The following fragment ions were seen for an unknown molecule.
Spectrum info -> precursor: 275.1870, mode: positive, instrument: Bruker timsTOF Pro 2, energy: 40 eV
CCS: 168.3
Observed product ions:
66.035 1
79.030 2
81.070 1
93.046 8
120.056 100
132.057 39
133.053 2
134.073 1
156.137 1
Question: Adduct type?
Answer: [M+H]+
Question: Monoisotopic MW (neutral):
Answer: 274.1794
Question: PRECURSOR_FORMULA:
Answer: C15H23N4O+
Question: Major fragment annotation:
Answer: 132.057 C7H6N3+; 120.056 C6H6N3+
Question: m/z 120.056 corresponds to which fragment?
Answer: C6H6N3+
Question: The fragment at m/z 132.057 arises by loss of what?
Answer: C8H17NO
Question: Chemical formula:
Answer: C15H22N4O
Question: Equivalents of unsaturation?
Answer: 7
Question: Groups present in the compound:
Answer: secondary amine, imidazole
Question: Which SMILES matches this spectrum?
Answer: CC(C)C1OCCC1CNCc1cnc2cnccn12
